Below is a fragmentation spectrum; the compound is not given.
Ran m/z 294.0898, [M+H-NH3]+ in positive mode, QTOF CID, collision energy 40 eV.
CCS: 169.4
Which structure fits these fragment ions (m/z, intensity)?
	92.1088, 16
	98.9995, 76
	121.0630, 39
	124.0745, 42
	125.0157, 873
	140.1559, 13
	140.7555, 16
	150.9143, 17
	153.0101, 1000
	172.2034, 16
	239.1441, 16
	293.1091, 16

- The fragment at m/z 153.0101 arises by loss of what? C7H11NO2
- Elemental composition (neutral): C15H19ClN2O3
- Annotation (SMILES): COCC1(C(N)=O)CCCN1C(=O)c1cc(Cl)ccc1C
